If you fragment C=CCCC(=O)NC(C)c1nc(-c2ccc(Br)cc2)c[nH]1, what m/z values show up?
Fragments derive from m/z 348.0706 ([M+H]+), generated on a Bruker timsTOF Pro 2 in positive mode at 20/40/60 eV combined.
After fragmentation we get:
# dominant (30-100%)
170.085	249.003
# intermediate (5-30%)
117.058	169.077	348.071
# minor (0-5%)
90.047	144.069	168.965	222.987
Collision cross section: 179.7
